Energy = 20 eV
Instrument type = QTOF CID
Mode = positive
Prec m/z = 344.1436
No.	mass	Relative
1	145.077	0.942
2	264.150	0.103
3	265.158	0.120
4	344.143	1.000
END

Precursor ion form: [M+H]+. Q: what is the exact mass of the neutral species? 343.1354. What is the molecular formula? C18H21N3O2S. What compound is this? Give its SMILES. Cc1ccc2nc(CNc3cccc(CS(C)(=O)=O)c3C)cn2c1.
